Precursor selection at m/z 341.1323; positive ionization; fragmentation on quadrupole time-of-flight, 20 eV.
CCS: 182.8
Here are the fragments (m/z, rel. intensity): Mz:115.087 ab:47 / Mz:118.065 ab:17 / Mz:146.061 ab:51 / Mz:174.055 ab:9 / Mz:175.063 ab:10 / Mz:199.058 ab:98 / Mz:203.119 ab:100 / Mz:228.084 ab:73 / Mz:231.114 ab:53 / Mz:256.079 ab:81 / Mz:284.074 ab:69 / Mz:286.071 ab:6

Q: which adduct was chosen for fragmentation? [M+H]+
Neutral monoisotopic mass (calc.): 340.1245
Deduce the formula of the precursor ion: C19H21N2O2S+
Which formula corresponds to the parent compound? C19H20N2O2S
What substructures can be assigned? amide; thioether; benzene ring
Best-matching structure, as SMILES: O=C(CNC(=O)C(Sc1ccccc1)c1ccccc1)NC1CC1
